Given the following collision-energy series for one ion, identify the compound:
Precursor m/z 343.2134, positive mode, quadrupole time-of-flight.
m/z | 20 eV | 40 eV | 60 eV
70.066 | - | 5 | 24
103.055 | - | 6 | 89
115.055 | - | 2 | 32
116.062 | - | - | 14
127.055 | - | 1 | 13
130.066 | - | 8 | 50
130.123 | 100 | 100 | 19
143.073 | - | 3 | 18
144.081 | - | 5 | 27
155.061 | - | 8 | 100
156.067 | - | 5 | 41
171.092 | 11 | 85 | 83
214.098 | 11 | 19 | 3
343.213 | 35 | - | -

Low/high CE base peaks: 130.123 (C7H16NO+) / 155.061 (C10H7N2+).
{"adduct": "[M+H]+", "fragments": "214.098 C12H12N3O+; 171.092 C11H11N2+; 155.061 C10H7N2+; 130.123 C7H16NO+; 70.066 C4H8N+", "formula": "C19H26N4O2", "smiles": "CCC1(C)CN(C(=O)NCc2cccc(-c3cnn(C)c3)c2)CCO1"}
